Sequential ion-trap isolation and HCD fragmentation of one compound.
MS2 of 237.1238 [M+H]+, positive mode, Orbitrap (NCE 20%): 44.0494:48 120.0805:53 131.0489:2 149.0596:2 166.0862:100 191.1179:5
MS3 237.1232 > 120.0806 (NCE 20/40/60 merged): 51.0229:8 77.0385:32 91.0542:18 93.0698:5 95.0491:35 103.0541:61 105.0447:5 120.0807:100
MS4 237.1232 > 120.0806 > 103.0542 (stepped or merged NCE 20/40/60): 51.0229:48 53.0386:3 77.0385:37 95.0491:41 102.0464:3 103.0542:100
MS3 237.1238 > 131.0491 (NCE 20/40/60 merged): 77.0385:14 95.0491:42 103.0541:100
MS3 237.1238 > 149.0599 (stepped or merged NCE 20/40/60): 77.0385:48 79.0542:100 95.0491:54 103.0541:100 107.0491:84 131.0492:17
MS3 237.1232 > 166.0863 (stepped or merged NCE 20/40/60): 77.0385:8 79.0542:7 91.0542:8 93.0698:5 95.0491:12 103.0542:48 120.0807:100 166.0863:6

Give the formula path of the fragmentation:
C12H17N2O3+ -(C4H7NO3)-> C8H10N+ -(H3N)-> C8H7+
C12H17N2O3+ -(C3H10N2O2)-> C9H7O+
C12H17N2O3+ -(C3H8N2O)-> C9H9O2+
C12H17N2O3+ -(C3H5NO)-> C9H12NO2+
1. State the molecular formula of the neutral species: C12H16N2O3
2. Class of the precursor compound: Amino acids, peptides, and analogues
3. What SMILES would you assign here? CC(N)C(=O)NC(Cc1ccccc1)C(=O)O
4. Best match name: Ala-phe
